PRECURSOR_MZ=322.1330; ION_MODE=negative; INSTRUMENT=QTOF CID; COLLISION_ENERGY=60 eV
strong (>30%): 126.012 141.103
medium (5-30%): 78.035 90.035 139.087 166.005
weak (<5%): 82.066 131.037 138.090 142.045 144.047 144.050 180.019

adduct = [M-H]-
formula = C16H22ClN3O2
smiles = CNC(=O)C1CCN(CCC(=O)Nc2cccc(Cl)c2)CC1
